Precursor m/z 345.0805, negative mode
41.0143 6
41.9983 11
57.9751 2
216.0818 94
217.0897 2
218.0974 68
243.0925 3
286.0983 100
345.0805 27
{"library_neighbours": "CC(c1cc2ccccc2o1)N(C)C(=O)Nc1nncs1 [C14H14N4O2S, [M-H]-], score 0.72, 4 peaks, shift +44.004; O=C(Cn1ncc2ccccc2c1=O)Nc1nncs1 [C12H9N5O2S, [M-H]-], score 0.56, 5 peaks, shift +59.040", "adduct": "[M-H]-", "candidate_formulas": "C18H16ClFN2O2 (-1.9 ppm), C12H24Cl2N2O3S (-2.0 ppm), C19H14N4OS (-3.1 ppm), C11H21ClF2N4S2 (+3.9 ppm); 53 CHNOPSFCl formulas within 5 ppm", "formula": "C19H14N4OS", "fragments": "243.0925 C17H11N2-; 218.0974 C16H12N-; 216.0818 C16H10N-; 41.9983 CNO-", "groups": "amide, benzene ring, pyridine", "smiles": "Cc1ccccc1-c1cc(C(=O)Nc2nncs2)c2ccccc2n1", "instrument": "Orbitrap ID-X, MSn scans merged into one pseudo-MS2", "collision_energy": "stepped or merged NCE 20/40/45/60"}
